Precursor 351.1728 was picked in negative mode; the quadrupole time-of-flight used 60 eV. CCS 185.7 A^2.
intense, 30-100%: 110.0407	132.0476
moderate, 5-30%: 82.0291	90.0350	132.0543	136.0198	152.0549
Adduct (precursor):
[M+HCOO]-
So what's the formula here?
C17H23FN2O2
Key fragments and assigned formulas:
136.0198 C7H3FNO-, 110.0407 C6H5FN-, 90.0350 C6H4N-
Structure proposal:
CC(=O)Nc1ccc(F)c(C(=O)NCCCC2CCCC2)c1
